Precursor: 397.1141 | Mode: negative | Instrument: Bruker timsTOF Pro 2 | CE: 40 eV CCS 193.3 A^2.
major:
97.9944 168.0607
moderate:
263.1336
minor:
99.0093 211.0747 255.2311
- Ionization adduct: [M-H]-
- MolecularFormula: C17H20F2N4O3S
- Give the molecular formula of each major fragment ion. 97.9944 C3H2N2S-
- Annotation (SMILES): COc1ccc(CNC(=O)N2CCN(c3nccs3)CC2)c(OC(F)F)c1
